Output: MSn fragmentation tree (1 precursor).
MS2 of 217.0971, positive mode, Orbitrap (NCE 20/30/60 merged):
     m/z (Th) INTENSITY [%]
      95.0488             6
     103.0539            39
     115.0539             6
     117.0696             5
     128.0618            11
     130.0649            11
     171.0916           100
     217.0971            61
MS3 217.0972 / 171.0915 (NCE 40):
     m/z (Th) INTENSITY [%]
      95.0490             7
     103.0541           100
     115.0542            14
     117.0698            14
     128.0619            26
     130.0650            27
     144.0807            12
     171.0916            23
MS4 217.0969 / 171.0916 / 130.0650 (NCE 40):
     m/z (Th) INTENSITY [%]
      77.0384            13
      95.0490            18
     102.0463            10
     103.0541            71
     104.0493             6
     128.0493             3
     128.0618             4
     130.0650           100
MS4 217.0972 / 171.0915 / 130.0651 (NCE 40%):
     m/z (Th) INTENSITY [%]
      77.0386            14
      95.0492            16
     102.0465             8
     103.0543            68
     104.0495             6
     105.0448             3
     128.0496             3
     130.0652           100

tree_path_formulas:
C12H13N2O2+, minus CH2O2 gives C11H11N2+, minus C2H3N gives C9H8N+
C12H13N2O2+, minus CH2O2 gives C11H11N2+, minus C2H3N gives C9H8N+
What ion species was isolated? [M+H]+
Give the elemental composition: C12H12N2O2
Structure, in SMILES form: C(C(=O)O)n1cc(-c2ccccc2)c(C)n1
Proper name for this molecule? 2-(3-methyl-4-phenyl-1H-pyrazol-1-yl)acetic acid
